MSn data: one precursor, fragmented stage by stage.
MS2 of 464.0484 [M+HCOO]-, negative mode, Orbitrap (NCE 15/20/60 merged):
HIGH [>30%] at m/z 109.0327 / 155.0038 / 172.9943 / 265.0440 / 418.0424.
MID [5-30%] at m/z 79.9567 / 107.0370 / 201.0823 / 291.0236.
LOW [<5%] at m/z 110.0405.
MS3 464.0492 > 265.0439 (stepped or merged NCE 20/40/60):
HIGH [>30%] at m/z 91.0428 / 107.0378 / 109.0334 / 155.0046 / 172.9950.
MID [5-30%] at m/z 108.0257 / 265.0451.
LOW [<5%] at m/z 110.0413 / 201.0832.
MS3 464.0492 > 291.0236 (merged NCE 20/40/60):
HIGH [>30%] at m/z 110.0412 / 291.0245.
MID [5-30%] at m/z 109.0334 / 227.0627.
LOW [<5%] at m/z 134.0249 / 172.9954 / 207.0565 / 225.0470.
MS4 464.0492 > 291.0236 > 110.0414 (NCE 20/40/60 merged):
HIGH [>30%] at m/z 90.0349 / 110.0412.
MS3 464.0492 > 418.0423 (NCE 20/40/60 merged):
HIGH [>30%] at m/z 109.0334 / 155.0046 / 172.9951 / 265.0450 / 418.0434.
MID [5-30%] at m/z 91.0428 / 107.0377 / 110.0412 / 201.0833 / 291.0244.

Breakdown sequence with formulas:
C20H16ClFN3O5S- -(CH2O2)-> C19H14ClFN3O3S-
What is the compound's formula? C19H15ClFN3O3S
Putative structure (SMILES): O=C(Nc1ccc(Cl)cc1)Nc1ccc(S(=O)(=O)Nc2ccc(F)cc2)cc1
Chemical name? 4-{[(4-chloroanilino)carbonyl]amino}-N-(4-fluorophenyl)benzenesulfonamide
